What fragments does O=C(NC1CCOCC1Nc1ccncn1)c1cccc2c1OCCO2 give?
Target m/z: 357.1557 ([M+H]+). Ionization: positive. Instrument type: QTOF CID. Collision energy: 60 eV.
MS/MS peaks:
77.039 10
79.055 8
95.061 5
96.056 17
107.013 51
107.050 17
108.056 15
121.029 5
122.072 7
135.044 11
137.024 6
163.039 100
CCS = 188.8
